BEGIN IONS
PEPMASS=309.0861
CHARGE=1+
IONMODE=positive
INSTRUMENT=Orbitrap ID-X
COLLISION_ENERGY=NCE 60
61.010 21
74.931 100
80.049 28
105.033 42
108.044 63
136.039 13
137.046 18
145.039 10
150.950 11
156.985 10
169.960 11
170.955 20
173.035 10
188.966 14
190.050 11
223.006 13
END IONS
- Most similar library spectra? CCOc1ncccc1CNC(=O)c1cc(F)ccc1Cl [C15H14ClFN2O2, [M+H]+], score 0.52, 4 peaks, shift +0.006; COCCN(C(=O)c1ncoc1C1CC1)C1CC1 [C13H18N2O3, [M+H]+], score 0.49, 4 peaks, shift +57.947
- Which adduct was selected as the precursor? [M+H]+
- Neutral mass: 308.0797
- Which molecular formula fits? C17H12N2O4
- PRECURSOR_FORMULA: C17H13N2O4+
